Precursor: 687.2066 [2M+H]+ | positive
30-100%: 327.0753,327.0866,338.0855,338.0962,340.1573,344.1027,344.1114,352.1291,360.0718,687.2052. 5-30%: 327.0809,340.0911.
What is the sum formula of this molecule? C17H17N3O3S. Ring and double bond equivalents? 11. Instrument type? Bruker timsTOF Pro 2. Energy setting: 20 eV. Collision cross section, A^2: 244.1.
